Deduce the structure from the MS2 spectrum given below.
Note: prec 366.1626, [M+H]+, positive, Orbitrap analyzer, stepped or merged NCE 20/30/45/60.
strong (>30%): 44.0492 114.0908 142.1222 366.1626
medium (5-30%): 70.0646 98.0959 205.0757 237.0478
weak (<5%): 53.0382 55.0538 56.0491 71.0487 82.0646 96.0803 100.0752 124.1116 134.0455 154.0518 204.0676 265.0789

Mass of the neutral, [M+H]+ basis: 366.1626 - 1.0073 = 365.1553 Da
34 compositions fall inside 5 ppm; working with C21H23N3OS (-2.4 ppm; RDBE 12).
Reading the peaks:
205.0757 C14H9N2+, loss of C7H15NOS
142.1222 C8H16NO+, loss of C13H8N2S
114.0908 C6H12NO+, loss of C15H12N2S
98.0959 C6H12N+, loss of C15H12N2OS
44.0492 C2H6N+, loss of C19H18N2OS
Fragment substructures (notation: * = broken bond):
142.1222 *CCCN1CCC(O)CC1
114.0908 *CN1CCC(O)CC1
98.0959 *CN1CCC(*)CC1
On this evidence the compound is periciazine (C21H23N3OS), SMILES N#Cc1ccc2c(c1)N(CCCN1CCC(O)CC1)c1ccccc1S2.
